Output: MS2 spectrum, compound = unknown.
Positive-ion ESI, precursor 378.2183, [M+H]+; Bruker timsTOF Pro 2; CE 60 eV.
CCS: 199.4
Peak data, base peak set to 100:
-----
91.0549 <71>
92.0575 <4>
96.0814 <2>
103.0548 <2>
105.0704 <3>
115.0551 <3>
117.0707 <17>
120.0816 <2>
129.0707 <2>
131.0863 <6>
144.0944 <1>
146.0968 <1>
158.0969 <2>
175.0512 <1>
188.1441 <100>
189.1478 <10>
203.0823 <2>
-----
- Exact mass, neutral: 377.2103
- Give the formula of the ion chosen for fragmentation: C23H28N3O2+
- The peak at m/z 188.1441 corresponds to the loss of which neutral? C10H10N2O2
- Proposed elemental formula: C23H27N3O2
- Best-matching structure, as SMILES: CCn1c(CN2CCC(C)(c3ccccc3)CC2)nc2cc(C(=O)O)ccc21
